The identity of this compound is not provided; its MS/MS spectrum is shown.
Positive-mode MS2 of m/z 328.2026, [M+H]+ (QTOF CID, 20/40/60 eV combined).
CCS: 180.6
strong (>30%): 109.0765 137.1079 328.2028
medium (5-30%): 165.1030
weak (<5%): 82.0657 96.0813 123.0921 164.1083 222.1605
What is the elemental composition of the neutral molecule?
C19H25N3O2
Canonical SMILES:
CCn1nc(C)c(CC(=O)N2Cc3ccccc3OCC2C)c1C
